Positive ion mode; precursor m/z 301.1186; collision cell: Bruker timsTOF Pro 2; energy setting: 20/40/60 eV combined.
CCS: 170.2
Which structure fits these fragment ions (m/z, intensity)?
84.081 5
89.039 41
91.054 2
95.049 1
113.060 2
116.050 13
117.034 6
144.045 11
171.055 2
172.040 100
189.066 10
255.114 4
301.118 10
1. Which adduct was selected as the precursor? [M+H]+
2. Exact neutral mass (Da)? 300.1110
3. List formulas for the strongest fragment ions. 189.066 C10H9N2O2+; 172.040 C10H6NO2+; 144.045 C9H6NO+; 116.050 C8H6N+; 89.039 C7H5+
4. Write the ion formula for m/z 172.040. C10H6NO2+
5. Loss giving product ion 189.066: C6H8O2
6. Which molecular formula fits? C16H16N2O4
7. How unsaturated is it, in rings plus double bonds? 10
8. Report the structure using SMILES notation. CC(NC(=O)c1ccc(-c2cnco2)cc1)(C(=O)O)C1CC1
